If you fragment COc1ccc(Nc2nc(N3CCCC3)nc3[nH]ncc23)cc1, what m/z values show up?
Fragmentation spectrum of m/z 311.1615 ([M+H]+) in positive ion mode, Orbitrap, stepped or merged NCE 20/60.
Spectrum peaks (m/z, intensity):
strong (>30%): 311.162
medium (5-30%): 240.088 268.143 269.115 296.138
weak (<5%): 189.101 215.093 309.146
